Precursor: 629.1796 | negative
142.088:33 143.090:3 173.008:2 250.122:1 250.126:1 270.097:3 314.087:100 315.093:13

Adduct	[2M-H]-
Formula	C14H18FNO4S
Smiles	O=C(O)CC1CCCN(S(=O)(=O)Cc2ccc(F)cc2)C1
Instrument	Bruker timsTOF Pro 2
Collision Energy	40 eV
Ccs	235.6
